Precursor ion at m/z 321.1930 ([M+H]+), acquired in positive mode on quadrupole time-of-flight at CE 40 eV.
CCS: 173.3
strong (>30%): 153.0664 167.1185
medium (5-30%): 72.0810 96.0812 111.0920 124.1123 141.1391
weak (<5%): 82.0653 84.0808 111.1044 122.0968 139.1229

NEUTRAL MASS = 320.1848
FORMULA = C16H24N4O3
SMILES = CC(C)c1cc(NC(=O)C(=O)N2CC3CCCN3CC2C)no1
NAME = 2-{3-methyl-octahydropyrrolo[1,2-a]pyrazin-2-yl}-2-oxo-N-[5-(propan-2-yl)-1,2-oxazol-3-yl]acetamide
